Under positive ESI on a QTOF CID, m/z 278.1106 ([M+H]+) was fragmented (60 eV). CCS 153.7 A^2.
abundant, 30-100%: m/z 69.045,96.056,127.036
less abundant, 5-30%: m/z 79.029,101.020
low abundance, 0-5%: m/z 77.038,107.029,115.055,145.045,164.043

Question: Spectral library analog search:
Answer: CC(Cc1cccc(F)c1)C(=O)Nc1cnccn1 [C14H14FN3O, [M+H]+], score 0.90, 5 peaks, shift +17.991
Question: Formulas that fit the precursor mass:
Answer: C14H13F2N3O (+2.4 ppm), C8H16ClN7O2 (-7.5 ppm), C11H17F2N3OS (-9.8 ppm); 22 CHNOPSFCl formulas within 10 ppm
Question: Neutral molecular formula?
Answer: C14H13F2N3O
Question: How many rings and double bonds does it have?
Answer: 9
Question: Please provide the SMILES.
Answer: O=C(CCCc1ccc(F)c(F)c1)Nc1cnccn1
Question: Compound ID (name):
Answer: 4-(3,4-difluorophenyl)-N-(pyrazin-2-yl)butanamide
